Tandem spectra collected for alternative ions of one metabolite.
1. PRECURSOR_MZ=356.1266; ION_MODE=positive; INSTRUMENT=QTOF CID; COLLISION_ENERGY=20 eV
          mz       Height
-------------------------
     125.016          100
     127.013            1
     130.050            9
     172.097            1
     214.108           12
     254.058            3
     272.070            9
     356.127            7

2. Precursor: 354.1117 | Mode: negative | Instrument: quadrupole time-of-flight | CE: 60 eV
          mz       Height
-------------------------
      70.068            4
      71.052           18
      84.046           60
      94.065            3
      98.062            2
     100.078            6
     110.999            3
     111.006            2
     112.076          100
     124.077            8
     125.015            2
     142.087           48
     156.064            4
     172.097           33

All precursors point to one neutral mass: 355.1193 from 356.1266 as [M+H]+, 355.1190 from 354.1117 as [M-H]-.
FORMULA	C17H22ClNO5
FRAGMENTS	from the [M+H]+ precursor, 272.070 C12H15ClNO4+; 214.108 C10H16NO4+; 130.050 C5H8NO3+; 125.016 C7H6Cl+
SMILES	O=C(O)CCN(C(=O)COCc1ccccc1Cl)C1CCOCC1
